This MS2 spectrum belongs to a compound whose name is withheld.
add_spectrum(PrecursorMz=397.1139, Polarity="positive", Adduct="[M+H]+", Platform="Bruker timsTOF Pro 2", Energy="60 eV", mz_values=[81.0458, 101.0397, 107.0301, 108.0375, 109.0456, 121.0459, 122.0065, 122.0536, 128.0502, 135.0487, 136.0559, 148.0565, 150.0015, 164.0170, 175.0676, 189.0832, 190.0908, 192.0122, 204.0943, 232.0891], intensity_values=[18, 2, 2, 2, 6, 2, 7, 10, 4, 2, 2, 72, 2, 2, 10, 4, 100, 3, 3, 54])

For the [M+H]+ case the neutral comes to 397.1139 - 1.0073 = 396.1066 Da.
Mass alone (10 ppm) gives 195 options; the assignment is C20H17FN4O2S, error +2.5 ppm, RDBE 14.
Taking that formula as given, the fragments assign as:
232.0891 C12H11FN3O+, loss of C8H7NOS
189.0832 C11H10FN2+, loss of C9H8N2O2S
175.0676 C10H8FN2+, loss of C10H10N2O2S
109.0456 C7H6F+, loss of C13H12N4O2S; fluorobenzyl
The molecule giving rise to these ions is Cc1oc(-c2cccs2)nc1C(=O)NCc1ccc(-n2ccnc2C)c(F)c1 (C20H17FN4O2S).
